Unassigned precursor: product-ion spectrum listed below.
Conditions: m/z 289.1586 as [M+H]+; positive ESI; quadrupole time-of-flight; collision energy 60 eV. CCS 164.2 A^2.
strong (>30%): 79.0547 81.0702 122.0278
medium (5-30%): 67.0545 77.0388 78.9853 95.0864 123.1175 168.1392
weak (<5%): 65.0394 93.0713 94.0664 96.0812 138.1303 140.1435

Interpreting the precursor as [M+H]+ gives M = 289.1586 - 1.0073, i.e. 288.1513 Da.
Candidate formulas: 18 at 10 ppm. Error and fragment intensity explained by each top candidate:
C11H18F2N6O +1.1 ppm, 91%
C13H24N2O3S +1.9 ppm, 95%
C14H17FN6 +5.0 ppm, 86%
C11H21FN6S -6.7 ppm, 86%
m/z 78.9853 -> CH3O2S+ (from C13H24N2O3S); no match within C11H18F2N6O.
Highest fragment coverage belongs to C13H24N2O3S, which deviates by +1.9 ppm and has RDBE 3.
Consistent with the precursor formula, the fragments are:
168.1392 C10H18NO+, loss of C3H7NO2S
123.1175 C9H15+, loss of C4H10N2O3S
122.0278 C3H8NO2S+, loss of C10H17NO
95.0864 C7H11+, loss of C6H14N2O3S
81.0702 C6H9+, loss of C7H16N2O3S
79.0547 C6H7+, loss of C7H18N2O3S
78.9853 CH3O2S+, loss of C12H22N2O
77.0388 C6H5+, loss of C7H20N2O3S
67.0545 C5H7+, loss of C8H18N2O3S
Confirmed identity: N-methyl-N-[2-(2-methyl-octahydro-1H-indol-1-yl)-2-oxoethyl]methanesulfonamide, C13H24N2O3S, CC1CC2CCCCC2N1C(=O)CN(C)S(C)(=O)=O
